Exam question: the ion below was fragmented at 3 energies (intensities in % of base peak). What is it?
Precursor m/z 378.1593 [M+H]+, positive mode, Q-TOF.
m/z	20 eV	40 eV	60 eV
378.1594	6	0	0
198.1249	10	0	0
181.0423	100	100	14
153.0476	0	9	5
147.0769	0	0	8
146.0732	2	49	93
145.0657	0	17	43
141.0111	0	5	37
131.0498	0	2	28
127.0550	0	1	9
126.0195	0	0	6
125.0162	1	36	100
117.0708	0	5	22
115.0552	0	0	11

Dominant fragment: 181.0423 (C10H10ClO+) at low energy, 125.0162 (C7H6Cl+) at high energy.
FORMULA	C19H24ClN3O3
SMILES	CCCc1noc(CCCC(=O)NC2CCCOc3cc(Cl)ccc32)n1
